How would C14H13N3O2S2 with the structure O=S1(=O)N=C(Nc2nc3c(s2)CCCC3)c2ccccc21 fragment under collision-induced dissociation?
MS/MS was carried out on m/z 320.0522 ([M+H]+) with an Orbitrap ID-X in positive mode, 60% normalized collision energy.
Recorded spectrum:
BIG PEAKS [30-100%]: 79.0540 [C6H7+], 126.0244 [C5H6N2S+], 154.0557 [C7H10N2S+], 168.0113 [C7H6NO2S+], 228.0591 [C12H10N3S+]
MID-SIZE PEAKS [5-30%]: 67.0540, 84.0806, 94.0649, 128.0526, 150.0006 [C7H4NOS+], 153.0479 [C7H9N2S+], 222.1026
